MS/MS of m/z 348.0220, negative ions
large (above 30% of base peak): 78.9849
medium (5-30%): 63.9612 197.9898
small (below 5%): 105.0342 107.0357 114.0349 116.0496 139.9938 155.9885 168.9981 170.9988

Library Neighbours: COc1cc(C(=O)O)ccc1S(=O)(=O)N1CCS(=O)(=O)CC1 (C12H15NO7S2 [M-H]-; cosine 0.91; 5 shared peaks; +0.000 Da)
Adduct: [M-H]-
Neutral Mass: 349.0290
Formula: C12H15NO7S2
Precursor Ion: C12H14NO7S2-
Fragments: 197.9898 C4H8NO4S2-, 78.9849 CH3O2S-, 63.9612 O2S-
Groups: carboxylic acid, sulfone, methoxy, sulfonamide, benzene ring
Smiles: S1(=O)(=O)CCC(NS(=O)(=O)c2ccc(C(=O)O)cc2OC)C1
Name: 4-[(1,1-dioxo-1lambda6-thiolan-3-yl)sulfamoyl]-3-methoxybenzoic acid
Instrument: Bruker timsTOF Pro 2
Collision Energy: 60 eV
Ccs: 196.4
